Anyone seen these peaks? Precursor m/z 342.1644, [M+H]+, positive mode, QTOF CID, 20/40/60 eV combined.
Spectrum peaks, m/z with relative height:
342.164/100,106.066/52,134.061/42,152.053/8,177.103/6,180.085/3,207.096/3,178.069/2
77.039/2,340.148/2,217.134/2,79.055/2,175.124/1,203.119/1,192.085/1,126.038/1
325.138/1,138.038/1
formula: C19H23N3OS
groups: amide; tertiary amine; benzene ring; piperidine; thiazole
smiles: NC(=O)c1ccc(CN2CCCC(c3nc4c(s3)CCC4)C2)cc1
